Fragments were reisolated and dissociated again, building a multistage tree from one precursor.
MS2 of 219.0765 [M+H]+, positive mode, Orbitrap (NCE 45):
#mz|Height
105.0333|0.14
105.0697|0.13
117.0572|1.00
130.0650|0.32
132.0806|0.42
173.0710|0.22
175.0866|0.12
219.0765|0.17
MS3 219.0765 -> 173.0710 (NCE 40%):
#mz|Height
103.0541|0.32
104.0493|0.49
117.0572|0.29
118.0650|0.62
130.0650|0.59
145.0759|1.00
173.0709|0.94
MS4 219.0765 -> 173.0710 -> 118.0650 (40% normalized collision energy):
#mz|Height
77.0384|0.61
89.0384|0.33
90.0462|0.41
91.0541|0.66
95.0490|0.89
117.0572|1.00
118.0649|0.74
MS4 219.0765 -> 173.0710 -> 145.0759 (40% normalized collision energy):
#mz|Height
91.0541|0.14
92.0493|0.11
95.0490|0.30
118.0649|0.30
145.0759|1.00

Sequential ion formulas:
C11H11N2O3+ -(CH2O2)-> C10H9N2O+ -(C2HNO)-> C8H8N+
C11H11N2O3+ -(CH2O2)-> C10H9N2O+ -(CO)-> C9H9N2+
FORMULA	C11H10N2O3
SMILES	Cc1c[nH]c(=O)n1-c1ccc(C(=O)O)cc1
